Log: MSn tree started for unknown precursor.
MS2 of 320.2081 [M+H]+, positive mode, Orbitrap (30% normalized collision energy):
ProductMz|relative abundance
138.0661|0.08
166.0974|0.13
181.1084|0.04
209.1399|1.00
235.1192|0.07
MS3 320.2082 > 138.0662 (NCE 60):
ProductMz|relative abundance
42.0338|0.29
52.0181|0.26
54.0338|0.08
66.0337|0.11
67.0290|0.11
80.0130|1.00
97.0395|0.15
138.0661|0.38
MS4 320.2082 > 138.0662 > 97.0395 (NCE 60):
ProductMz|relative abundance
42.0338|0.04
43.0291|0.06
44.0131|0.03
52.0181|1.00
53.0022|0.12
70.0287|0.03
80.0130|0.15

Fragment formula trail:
C16H26N5O2+ -(C10H18N2O)-> C6H8N3O+ -(C2H3N)-> C4H5N2O+
Formula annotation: C16H25N5O2. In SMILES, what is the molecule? CCOc1ccc(N2CCN(C(=O)NC3CCCC3)CC2)nn1.
